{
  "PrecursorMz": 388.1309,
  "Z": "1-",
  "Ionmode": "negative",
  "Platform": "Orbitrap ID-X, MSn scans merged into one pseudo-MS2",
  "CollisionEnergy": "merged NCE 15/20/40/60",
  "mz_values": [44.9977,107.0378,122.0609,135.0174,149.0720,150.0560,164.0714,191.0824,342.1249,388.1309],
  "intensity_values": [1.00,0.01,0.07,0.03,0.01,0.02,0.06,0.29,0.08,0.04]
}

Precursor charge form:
[M+HCOO]-
Candidate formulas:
C13H19ClFN7O (+1.0 ppm), C10H19F6N3O3 (-1.1 ppm), C18H18FN3O3 (-1.5 ppm); 32 CHNOPSFCl formulas within 5 ppm
Provide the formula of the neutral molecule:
C18H18FN3O3
Formula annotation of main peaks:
342.1249 C18H17FN3O3-, 191.0824 C10H11N2O2-, 122.0609 C7H8NO-
Note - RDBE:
11
Top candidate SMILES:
Cc1noc(C)c1-c1ccc(CNC(=O)NCc2ccc(F)cc2)o1
